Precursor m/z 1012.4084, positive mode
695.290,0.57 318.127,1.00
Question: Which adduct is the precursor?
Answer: [M+H]+
Question: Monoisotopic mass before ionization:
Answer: 1011.4014
Question: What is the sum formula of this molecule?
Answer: C50H62ClN11O6S2
Question: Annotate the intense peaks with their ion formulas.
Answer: 318.127 C16H20N3O2S+
Question: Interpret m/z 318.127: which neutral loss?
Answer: C34H43ClN8O4S
Question: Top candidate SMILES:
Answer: Cc1nc(Nc2ncc(C(=O)Nc3c(C)cccc3Cl)s2)cc(N2CCN(C(=O)CCCCCCC(=O)NC(C(=O)N3CC(O)CC3C(=O)NCc3ccc(-c4scnc4C)cc3)C(C)(C)C)CC2)n1
Question: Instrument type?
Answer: Orbitrap ID-X
Question: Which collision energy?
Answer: NCE 20
